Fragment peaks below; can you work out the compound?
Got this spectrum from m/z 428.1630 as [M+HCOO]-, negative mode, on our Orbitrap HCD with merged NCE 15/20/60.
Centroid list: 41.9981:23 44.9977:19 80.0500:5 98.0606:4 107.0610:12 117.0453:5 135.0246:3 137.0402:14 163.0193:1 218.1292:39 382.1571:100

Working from [M+HCOO]-: M = 428.1630 - 44.9982 = 383.1648 Da.
Taking C21H22FN3O3 from the 41 candidates at 5 ppm (+0.7 ppm error, RDBE 12).
Main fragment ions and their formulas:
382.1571 C21H21FN3O3-, loss of formic acid from the adduct (CH2O2)
218.1292 C12H16N3O-, loss of C10H7FO4
117.0453 C7H5N2-, loss of C15H18FNO5
107.0610 C6H7N2-, loss of C16H16FNO5
41.9981 CNO-, loss of C21H23FN2O4; cyanate
Observed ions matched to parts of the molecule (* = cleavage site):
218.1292 *Nc1ccccc1N1CCC(C(N)=O)CC1
The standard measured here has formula C21H22FN3O3 and structure NC(=O)C1CCN(c2ccccc2NC(=O)C2Cc3cc(F)ccc3O2)CC1.
